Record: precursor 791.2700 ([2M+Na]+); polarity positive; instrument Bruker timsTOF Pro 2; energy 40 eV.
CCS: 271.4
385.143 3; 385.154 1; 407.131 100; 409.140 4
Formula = C20H18F2N4O2
